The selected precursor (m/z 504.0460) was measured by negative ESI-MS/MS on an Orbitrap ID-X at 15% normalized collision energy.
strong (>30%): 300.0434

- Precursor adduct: [M+Cl]-
- Composition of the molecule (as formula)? C22H19N3O5S2
- Structure, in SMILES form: c1(COc2cc(-n3cnc4cc(OC)c(OC)cc43)sc2C#N)ccccc1S(C)(=O)=O
